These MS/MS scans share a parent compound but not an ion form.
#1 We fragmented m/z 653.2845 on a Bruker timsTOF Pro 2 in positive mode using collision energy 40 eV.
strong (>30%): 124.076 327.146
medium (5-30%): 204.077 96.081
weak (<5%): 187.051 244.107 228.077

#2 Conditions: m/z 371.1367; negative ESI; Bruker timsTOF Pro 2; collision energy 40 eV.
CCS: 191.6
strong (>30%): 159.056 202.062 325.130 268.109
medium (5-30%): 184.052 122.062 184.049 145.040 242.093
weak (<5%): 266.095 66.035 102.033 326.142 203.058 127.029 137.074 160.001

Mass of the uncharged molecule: 326.1386 from 653.2845 as [2M+H]+, 326.1385 from 371.1367 as [M+HCOO]-.
Formula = C17H18N4O3
Fragments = from the [2M+H]+ precursor, 327.146 C17H19N4O3+; 204.077 C10H10N3O2+; 187.051 C10H7N2O2+; 124.076 C7H10NO+; 96.081 C6H10N+
Smiles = c1(C)nnc(-c2cccc(C(=O)NC3CC(=O)N(C4CC4)C3)c2)o1
